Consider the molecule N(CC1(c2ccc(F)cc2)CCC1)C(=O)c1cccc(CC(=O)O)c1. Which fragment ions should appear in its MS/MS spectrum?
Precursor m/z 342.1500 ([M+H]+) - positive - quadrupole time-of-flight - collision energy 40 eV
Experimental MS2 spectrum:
> 30 %: 109.0452 [C7H6F+]
5–30 %: 163.0400 [C9H7O3+]	134.0605 [C8H8NO+]	91.0548
≤ 5 %: 180.0658 [C9H10NO3+]	135.0444 [C8H7O2+]	83.0297
Collision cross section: 181.7
